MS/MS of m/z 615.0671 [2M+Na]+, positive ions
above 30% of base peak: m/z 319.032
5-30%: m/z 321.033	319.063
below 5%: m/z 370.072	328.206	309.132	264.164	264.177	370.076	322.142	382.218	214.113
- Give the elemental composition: C11H12N4O2S2
- What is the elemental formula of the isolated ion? C22H24N8NaO4S4+
- Instrument: Bruker timsTOF Pro 2
- Collision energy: 20/40 eV combined
- Collision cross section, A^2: 238.4
